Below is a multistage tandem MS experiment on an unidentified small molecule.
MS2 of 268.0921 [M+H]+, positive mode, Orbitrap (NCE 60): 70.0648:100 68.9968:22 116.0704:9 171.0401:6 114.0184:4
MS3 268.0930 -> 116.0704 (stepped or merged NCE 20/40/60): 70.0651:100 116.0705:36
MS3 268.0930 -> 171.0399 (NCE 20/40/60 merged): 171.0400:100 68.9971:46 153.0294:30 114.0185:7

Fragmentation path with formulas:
C11H14N3O5+ -(C6H4N2O3)-> C5H10NO2+
{"formula": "C11H13N3O5", "smiles": "Cn1c(=O)[nH]cc(C(=O)N2CCCC2C(=O)O)c1=O"}
